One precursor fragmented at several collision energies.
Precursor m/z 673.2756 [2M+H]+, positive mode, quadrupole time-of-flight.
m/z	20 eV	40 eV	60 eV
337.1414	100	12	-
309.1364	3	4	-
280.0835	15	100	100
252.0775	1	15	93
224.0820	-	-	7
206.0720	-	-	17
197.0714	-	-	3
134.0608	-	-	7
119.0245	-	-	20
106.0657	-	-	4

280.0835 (C14H10N5O2+) becomes the base peak at high energy, while 337.1414 (C17H17N6O2+) holds that role at low energy.
Top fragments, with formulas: 337.1414 C17H17N6O2+, 280.0835 C14H10N5O2+. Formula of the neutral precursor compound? C17H16N6O2. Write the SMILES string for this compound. Cc1ccc(C(=O)NC2CC2)cc1NC(=O)c1cnc2[nH]nnc2c1. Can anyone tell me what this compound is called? N-[5-(cyclopropylcarbamoyl)-2-methylphenyl]-3H-[1,2,3]triazolo[4,5-b]pyridine-6-carboxamide.
